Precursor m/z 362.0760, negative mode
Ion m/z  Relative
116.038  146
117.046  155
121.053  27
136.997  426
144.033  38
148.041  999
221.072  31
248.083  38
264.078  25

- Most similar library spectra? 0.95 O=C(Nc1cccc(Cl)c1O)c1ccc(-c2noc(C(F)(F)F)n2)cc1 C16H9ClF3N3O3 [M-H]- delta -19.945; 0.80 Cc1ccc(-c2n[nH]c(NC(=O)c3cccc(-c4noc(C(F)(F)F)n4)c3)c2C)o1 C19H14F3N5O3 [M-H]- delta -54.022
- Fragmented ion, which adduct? [M-H]-
- Anyone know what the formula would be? C17H12F3N3O3
- Main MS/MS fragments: 148.041 C8H6NO2-, 136.997 C3F3N2O-, 117.046 C7H5N2-
- Which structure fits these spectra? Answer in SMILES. Cc1ccc(O)c(NC(=O)c2ccc(-c3noc(C(F)(F)F)n3)cc2)c1
- Instrument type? Bruker timsTOF Pro 2
- CE: 40 eV
- CCS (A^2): 183.5
